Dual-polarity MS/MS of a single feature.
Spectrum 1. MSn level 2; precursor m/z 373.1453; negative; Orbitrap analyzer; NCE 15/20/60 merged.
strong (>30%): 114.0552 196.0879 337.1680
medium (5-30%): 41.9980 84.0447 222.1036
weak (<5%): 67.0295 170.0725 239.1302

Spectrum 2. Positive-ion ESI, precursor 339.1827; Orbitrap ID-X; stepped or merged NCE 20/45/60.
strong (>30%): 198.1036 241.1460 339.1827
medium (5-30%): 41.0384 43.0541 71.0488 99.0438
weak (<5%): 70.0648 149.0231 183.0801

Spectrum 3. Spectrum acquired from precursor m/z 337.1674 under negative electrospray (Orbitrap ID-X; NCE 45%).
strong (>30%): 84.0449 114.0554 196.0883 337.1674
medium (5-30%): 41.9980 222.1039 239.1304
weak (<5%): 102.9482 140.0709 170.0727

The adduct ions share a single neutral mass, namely 338.1759 from 373.1453 as [M+Cl]-; 338.1754 from 339.1827 as [M+H]+; 338.1747 from 337.1674 as [M-H]-.
1. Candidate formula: C16H23FN4O3
2. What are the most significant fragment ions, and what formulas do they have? from the [M-H]- precursor, 239.1304 C14H15N4-, 114.0554 C5H8NO2-, 84.0449 C4H6NO-, 41.9980 CNO-
3. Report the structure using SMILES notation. CC(C)c1nc(N2CCN(C(=O)C3CCOC3)CC2)[nH]c(=O)c1F
